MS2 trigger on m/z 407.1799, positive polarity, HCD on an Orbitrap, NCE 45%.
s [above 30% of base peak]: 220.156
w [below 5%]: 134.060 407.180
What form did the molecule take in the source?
[M+H]+
Identify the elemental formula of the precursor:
C19H22F3N6O+
Label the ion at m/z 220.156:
C11H18N5+
Precursor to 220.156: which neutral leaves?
C8H4F3NO
Which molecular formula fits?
C19H21F3N6O
Structure, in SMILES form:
CC1CN=C2C=C(N3CCN(C(=O)Nc4ccc(C(F)(F)F)cc4)CC3)N=CN21
Name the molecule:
4-{3-METHYL-2H,3H-IMIDAZO[1,2-C]PYRIMIDIN-7-YL}-N-[4-(TRIFLUOROMETHYL)PHENYL]PIPERAZINE-1-CARBOXAMIDE
